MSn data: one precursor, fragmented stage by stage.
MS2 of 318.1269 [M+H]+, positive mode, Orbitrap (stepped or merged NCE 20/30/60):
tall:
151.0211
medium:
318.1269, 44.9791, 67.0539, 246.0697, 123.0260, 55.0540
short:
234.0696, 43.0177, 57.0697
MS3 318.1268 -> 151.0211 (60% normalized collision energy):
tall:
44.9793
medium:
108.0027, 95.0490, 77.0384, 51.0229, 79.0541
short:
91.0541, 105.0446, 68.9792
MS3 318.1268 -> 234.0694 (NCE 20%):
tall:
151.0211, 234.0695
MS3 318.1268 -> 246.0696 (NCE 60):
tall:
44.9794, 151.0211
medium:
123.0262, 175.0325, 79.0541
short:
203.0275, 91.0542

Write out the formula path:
C16H20N3O2S+ -(C8H13N3O)-> C8H7OS+
C16H20N3O2S+ -(C5H8O)-> C11H12N3OS+
C16H20N3O2S+ -(C4H8O)-> C12H12N3OS+
Formula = C16H19N3O2S
Smiles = n1(C2CCOCC2)cc(NC(=O)c2ccccc2SC)cn1
